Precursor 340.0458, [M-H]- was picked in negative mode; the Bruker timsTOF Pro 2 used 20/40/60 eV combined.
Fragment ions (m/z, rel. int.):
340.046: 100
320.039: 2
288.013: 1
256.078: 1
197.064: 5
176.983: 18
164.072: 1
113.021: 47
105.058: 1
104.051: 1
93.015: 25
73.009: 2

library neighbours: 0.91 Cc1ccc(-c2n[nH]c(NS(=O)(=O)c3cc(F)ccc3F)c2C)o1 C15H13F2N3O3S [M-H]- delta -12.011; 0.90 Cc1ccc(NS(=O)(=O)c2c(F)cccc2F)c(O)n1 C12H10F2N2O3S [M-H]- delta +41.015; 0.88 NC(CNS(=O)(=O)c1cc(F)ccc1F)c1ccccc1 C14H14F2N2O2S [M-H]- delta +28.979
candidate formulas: C15H13F2NO4S (-0.8 ppm), C14H11F3N3O2P (-3.0 ppm), C9H19Cl2F2N3O2S (-3.6 ppm), C11H17Cl2N3O5 (-4.3 ppm), C16H11F4NOS (+9.8 ppm); 96 CHNOPSFCl formulas within 10 ppm
formula: C15H13F2NO4S
fragments: 176.983 C6H3F2O2S-; 113.021 C6H3F2-; 93.015 C6H2F-
groups: ester, methoxy, aniline nitrogen, sulfonamide, benzene ring, aryl fluoride
smiles: COC(=O)c1ccc(C)c(NS(=O)(=O)c2ccc(F)cc2F)c1
